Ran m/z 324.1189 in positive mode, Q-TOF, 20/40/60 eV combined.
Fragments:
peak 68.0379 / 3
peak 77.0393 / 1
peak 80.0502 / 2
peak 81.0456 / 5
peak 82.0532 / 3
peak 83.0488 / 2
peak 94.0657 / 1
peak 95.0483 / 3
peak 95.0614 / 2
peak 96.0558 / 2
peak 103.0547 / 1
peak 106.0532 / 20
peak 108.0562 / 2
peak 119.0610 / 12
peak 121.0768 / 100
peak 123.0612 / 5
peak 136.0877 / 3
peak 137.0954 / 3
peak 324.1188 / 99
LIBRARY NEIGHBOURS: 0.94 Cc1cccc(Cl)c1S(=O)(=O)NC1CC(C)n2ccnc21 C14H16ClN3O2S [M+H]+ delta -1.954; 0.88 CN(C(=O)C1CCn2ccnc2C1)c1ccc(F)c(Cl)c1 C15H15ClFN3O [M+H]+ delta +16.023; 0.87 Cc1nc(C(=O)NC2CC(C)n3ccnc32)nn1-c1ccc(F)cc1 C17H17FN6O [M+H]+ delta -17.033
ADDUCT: [M+H]+
CANDIDATE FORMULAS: C13H23FNO3PS (-1.3 ppm), C15H18FN3O2S (+3.9 ppm), C15H13N7O2 (-4.5 ppm), C13H18N5O3P (-9.6 ppm); 57 CHNOPSFCl formulas within 10 ppm
FORMULA: C15H18FN3O2S
FRAGMENTS: 123.0612 C8H8F+; 68.0379 C3H4N2+
GROUPS: sulfonamide, benzene ring, imidazole, aryl fluoride
SMILES: Cc1cc(F)cc(C)c1S(=O)(=O)NC1CC(C)n2ccnc21
NAME: 4-fluoro-2,6-dimethyl-N-{5-methyl-5H,6H,7H-pyrrolo[1,2-a]imidazol-7-yl}benzene-1-sulfonamide
